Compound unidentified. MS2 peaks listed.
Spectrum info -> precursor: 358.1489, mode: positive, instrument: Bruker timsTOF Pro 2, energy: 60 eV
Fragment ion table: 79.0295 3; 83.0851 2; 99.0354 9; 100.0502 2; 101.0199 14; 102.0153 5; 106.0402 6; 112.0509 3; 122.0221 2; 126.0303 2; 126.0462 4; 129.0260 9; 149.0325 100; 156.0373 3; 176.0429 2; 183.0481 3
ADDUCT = [M+H]+
PRECURSOR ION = C15H19F3N5O2+
FRAGMENTS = 149.0325 C5H4F3N2+; 129.0260 C5H3F2N2+; 99.0354 C4H4FN2+
FORMULA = C15H18F3N5O2
RDBE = 8
GROUPS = amide; pyrazole; trifluoromethyl
NAME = N-cyclohexyl-2-(5-{[3-(trifluoromethyl)-1H-pyrazol-1-yl]methyl}-1,2,4-oxadiazol-3-yl)acetamide
SMILES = O=C(Cc1noc(Cn2ccc(C(F)(F)F)n2)n1)NC1CCCCC1
